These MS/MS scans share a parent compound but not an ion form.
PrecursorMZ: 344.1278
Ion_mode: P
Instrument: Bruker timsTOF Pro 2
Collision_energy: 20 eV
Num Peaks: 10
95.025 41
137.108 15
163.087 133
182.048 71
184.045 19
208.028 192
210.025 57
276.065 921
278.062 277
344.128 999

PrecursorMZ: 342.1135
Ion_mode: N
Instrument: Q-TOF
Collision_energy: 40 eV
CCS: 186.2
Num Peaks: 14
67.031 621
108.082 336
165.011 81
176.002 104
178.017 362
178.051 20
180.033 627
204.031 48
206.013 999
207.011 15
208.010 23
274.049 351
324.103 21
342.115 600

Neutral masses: 343.1205 from 344.1278 as [M+H]+; 343.1208 from 342.1135 as [M-H]-.
What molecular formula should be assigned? C17H18ClN5O. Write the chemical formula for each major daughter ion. from the [M-H]- precursor, 274.049 C12H9ClN5O-; 206.013 C9H5ClN3O-; 180.033 C8H7ClN3-; 178.017 C8H5ClN3-; 67.031 C3H3N2-. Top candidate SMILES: Cn1c(NC(=O)c2ccnn2C2CCCC2)nc2cc(Cl)ccc21.
